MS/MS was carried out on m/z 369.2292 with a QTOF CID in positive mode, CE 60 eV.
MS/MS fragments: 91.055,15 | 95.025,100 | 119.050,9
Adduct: [M+H]+
Formula: C21H28N4O2
Smiles: Cc1ccccc1C(=O)NC1CCN(C(=O)c2cnn(C(C)(C)C)c2)CC1
